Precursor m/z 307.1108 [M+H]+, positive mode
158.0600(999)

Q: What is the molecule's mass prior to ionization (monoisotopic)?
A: 306.1038
Q: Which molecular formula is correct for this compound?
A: C15H18N2O3S
Q: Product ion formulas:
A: 158.0600 C10H8NO+
Q: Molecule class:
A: Organic acids and derivatives > Carboxylic acids and derivatives
Q: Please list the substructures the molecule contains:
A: carboxylic acid; amide; thioether; benzene ring; indole
Q: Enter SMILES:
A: CSCCC(NC(=O)c1ccc2ccn(C)c2c1)C(=O)O
Q: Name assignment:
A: EiM08-36790
Q: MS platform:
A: Orbitrap ID-X
Q: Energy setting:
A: NCE 20%
